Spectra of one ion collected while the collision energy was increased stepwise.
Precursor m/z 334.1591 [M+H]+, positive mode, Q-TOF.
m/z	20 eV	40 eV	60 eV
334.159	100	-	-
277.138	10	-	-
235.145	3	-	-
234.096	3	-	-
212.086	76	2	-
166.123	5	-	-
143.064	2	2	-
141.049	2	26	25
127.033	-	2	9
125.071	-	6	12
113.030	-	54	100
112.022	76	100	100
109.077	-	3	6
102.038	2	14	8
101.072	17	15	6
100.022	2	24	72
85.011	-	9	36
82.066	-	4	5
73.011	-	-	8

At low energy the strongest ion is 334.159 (C17H24N3O2S+), but at high energy 113.030 (C5H7NS+) outgrows it.
FRAGMENTS: 212.086 C9H14N3OS+; 141.049 C6H9N2S+; 113.030 C5H7NS+; 112.022 C5H6NS+; 101.072 C4H9N2O+; 100.022 C4H6NS+
FORMULA: C17H23N3O2S
SMILES: Cc1cccc(C)c1OCCNC(=O)N(C)Cc1scnc1C
